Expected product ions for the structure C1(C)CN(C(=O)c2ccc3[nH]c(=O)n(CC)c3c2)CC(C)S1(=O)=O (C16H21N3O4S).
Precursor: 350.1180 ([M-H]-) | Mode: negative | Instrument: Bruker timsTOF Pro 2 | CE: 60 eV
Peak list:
s [over 30%]: 132.0327 [C7H4N2O-] / 133.0407 [C7H5N2O-] / 160.0643 [C9H8N2O-] / 161.0716 [C9H9N2O-]. m [5 to 30%]: 117.0464 [C7H5N2-] / 131.0251 [C7H3N2O-] / 159.0202 [C8H3N2O2-] / 186.0676 [C10H8N3O-] / 187.0879 / 200.0834 [C11H10N3O-] / 215.0700 / 216.0774 [C11H10N3O2-] / 244.1089 [C13H14N3O2-] / 258.1247 [C14H16N3O2-]. w [up to 5%]: 63.9629 [O2S-] / 160.0268 [C8H4N2O2-] / 172.0513 [C9H6N3O-] / 173.0715 [C10H9N2O-] / 200.0470 [C10H6N3O2-].
Collision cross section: 185.7
